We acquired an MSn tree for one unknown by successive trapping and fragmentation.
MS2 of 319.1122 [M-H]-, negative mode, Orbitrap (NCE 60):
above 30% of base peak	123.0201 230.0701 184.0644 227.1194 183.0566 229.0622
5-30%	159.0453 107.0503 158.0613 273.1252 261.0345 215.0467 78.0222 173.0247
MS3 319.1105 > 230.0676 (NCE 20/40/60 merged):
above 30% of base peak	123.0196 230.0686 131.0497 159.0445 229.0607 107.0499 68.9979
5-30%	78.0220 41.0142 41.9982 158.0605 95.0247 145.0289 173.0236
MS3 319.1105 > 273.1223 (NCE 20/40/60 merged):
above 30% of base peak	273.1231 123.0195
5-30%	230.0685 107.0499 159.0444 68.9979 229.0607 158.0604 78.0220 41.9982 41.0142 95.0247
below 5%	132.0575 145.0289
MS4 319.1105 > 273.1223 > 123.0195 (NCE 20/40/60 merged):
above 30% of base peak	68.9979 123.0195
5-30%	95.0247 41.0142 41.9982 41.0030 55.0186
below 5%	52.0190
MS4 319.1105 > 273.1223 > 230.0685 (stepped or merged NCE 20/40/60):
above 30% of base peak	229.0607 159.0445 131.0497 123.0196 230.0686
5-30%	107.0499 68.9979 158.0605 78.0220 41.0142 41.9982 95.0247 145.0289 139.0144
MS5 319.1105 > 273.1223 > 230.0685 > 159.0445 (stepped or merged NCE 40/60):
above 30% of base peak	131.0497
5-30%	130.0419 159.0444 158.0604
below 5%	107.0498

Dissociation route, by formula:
C16H19N2O3S- -(CH2S)-> C15H17N2O3- -(C10H14O)-> C5H3N2O2-
C16H19N2O3S- -(CH2S)-> C15H17N2O3- -(C3H7)-> C12H10N2O3-
What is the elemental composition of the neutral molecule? C16H20N2O3S. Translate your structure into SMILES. CCCOc1ccc(Cc2c(O)nc(SC)[nH]c2=O)cc1C.
